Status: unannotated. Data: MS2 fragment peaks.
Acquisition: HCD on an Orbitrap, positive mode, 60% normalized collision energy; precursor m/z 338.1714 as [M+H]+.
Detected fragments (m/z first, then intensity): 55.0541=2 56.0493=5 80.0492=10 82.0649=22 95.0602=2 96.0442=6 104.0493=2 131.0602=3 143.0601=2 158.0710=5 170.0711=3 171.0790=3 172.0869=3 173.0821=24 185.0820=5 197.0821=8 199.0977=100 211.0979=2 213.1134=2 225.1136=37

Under [M+H]+, neutral M equals 338.1714 - 1.0073 = 337.1641 Da.
With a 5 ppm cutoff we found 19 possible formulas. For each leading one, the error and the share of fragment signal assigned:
C13H24FN3O6 -2.3 ppm, 82%
C17H19N7O -2.9 ppm, 100%
C10H24N7O4P +4.1 ppm, 81%
C14H28FN3OS2 -4.9 ppm, 82%
Discriminating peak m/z 173.0821: C17H19N7O explains as C9H9N4+; C13H24FN3O6 has no candidate.
The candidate C17H19N7O wins on explained fragment intensity; error -2.9 ppm, RDBE 12.
Fragment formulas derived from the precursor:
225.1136 C13H13N4+, loss of C4H7N3O
199.0977 C11H11N4+, loss of C6H9N3O
173.0821 C9H9N4+, loss of C8H11N3O
82.0649 C5H8N+, loss of C12H12N6O
80.0492 C5H6N+, loss of C12H14N6O
Give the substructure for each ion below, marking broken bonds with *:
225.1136 *CCN(CC*)c1ccc(-c2ccccn2)nn1
80.0492 *c1ccccn1
Formula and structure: C17H19N7O; Cc1noc(CN2CCN(c3ccc(-c4ccccn4)nn3)CC2)n1
